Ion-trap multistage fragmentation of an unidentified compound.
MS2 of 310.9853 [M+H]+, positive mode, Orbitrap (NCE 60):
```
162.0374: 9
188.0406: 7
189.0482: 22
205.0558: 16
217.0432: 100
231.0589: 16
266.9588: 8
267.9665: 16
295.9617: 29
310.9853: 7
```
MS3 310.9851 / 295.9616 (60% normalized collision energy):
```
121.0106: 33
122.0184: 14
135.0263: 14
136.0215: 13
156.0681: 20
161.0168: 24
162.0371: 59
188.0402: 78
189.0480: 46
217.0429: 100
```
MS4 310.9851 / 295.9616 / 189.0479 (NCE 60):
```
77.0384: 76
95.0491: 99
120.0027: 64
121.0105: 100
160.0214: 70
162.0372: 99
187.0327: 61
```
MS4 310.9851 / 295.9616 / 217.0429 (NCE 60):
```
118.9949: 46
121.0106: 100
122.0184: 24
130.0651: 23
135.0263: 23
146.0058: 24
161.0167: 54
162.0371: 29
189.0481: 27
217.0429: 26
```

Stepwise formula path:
C12H12BrN2OS+, minus CH3 gives C11H9BrN2OS+, minus CBrO gives C10H9N2S+
C12H12BrN2OS+, minus CH3 gives C11H9BrN2OS+, minus Br gives C11H9N2OS+
Q: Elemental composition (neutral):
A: C12H11BrN2OS
Q: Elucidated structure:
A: c1c(C2=CSC3=NCCN23)ccc(OC)c1Br
